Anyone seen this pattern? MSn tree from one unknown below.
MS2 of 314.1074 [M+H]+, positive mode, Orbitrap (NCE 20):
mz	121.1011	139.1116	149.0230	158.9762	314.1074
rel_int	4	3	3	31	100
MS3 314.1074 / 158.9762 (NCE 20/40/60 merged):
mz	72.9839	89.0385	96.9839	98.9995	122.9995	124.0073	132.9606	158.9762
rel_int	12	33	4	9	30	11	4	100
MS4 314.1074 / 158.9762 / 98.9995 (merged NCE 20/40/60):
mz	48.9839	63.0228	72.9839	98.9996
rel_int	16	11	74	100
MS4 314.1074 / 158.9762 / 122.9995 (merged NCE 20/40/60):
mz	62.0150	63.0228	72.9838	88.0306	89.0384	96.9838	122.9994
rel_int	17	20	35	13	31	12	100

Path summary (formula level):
C16H22Cl2NO+, minus C9H17NO gives C7H5Cl2+, minus C2HCl gives C5H4Cl+
C16H22Cl2NO+, minus C9H17NO gives C7H5Cl2+, minus ClH gives C7H4Cl+
FORMULA	C16H21Cl2NO
SMILES	O=C(CCC1CCCCC1)NCc1ccc(Cl)c(Cl)c1
NAME	3-cyclohexyl-N-(3,4-dichlorobenzyl)propanamide
